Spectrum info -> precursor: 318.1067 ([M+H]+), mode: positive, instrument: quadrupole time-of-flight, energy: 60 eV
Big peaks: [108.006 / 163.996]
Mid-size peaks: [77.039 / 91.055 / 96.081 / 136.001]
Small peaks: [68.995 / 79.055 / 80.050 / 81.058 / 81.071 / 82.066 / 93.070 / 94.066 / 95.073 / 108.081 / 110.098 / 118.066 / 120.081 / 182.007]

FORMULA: C13H14F3N3O3
FRAGMENTS: 163.996 C5HF3NO2+, 136.001 C4HF3NO+, 108.006 C3HF3N+, 96.081 C6H10N+
SMILES: c1oc(C(F)(F)F)nc1C(=O)N1CCC2NC(=O)CCC2C1
